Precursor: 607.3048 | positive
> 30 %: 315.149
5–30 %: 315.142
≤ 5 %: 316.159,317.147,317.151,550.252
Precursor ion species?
[2M+Na]+
Formula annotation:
C16H21FN2O2
Instrument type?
Bruker timsTOF Pro 2
Energy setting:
20 eV
CCS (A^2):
249.4
